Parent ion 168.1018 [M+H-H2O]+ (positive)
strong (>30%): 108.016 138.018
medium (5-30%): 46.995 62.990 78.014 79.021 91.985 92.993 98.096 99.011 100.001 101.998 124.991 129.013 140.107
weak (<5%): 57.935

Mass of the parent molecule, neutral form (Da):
185.1052
Neutral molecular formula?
C9H15NO3
Write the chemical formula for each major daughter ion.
140.107 C8H14NO+; 98.096 C6H12N+
Can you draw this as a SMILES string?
O=C(O)C(NC(C)=O)C1CCCC1
Which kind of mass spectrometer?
Orbitrap ID-X, MSn scans merged into one pseudo-MS2
Which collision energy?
NCE 15/20/40/60 merged
